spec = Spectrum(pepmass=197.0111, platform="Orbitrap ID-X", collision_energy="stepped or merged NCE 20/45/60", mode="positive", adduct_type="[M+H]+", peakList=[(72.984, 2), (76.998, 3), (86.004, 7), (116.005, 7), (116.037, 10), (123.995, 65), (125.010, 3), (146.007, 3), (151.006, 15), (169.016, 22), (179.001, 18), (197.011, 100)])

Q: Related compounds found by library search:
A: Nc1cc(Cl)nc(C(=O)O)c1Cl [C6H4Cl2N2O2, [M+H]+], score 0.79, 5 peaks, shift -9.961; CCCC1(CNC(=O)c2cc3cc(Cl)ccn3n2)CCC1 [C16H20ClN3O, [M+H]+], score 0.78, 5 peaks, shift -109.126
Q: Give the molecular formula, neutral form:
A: C8H5ClN2O2
Q: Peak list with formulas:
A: 179.001 C8H4ClN2O+; 169.016 C7H6ClN2O+; 151.006 C7H4ClN2+; 116.037 C7H4N2+
Q: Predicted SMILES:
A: O=C(O)c1ncn2cc(Cl)ccc12
